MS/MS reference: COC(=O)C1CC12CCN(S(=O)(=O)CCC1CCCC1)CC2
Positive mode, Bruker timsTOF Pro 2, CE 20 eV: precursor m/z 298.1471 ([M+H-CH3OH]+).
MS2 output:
- 5-30%: 190.0899 [C8H16NO2S+] / 138.0912 [C8H12NO+] / 121.0655 [C8H9O+] / 97.1009 [C7H13+] / 136.0760 [C8H10NO+]
- >30%: 298.1476 [C15H24NO3S+] / 109.0651 [C7H9O+] / 95.0860 [C7H11+]
CCS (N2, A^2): 177.1
